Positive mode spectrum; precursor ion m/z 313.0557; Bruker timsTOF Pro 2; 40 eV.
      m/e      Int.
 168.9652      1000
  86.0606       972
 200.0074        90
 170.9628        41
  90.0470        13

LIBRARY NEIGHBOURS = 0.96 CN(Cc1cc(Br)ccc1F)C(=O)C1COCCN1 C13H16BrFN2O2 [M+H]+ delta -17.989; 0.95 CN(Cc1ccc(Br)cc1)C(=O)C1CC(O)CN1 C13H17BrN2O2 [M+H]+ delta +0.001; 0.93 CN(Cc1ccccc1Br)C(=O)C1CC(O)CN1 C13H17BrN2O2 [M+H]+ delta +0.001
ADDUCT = [M+H]+
FORMULA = C13H17BrN2O2
FRAGMENTS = 200.0074 C8H11BrN+, 168.9652 C7H6Br+, 86.0606 C4H8NO+
GROUPS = amide; secondary amine; benzene ring; morpholine; aryl bromide
SMILES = CN(Cc1ccccc1Br)C(=O)C1COCCN1
